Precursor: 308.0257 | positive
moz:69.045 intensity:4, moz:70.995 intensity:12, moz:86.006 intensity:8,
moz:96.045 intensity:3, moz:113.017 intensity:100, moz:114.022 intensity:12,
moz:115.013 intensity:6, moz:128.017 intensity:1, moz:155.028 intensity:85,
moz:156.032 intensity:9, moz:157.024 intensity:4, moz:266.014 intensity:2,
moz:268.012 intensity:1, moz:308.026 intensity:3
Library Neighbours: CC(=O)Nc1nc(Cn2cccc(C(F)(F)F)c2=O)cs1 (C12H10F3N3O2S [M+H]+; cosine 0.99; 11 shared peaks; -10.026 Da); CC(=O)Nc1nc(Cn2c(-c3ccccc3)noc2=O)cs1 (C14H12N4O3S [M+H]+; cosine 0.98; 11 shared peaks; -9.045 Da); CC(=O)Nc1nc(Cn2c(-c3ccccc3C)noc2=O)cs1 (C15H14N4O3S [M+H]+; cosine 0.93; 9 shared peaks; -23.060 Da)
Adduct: [M+H]+
Neutral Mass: 307.0182
Formula: C13H10ClN3O2S
Groups: amide; nitrile; benzene ring; thiazole; aryl chloride
Smiles: CC(=O)Nc1nc(COc2ccc(C#N)c(Cl)c2)cs1
Instrument: Bruker timsTOF Pro 2
Collision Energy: stepped 20/40/60 eV
Ccs: 174.2
